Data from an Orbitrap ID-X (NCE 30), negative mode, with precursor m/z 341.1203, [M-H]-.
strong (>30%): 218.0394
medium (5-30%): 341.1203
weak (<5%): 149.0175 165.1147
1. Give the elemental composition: C16H18N6OS
2. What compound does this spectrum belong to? 5-[3-(PROPAN-2-YL)-5H,6H,7H,8H-[1,2,4]TRIAZOLO[4,3-A]PYRAZINE-7-CARBONYL]-3-(THIOPHEN-2-YL)-1H-PYRAZOLE
3. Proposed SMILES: CC(C)c1nnc2n1CCN(C(=O)c1cc(-c3cccs3)[nH]n1)C2
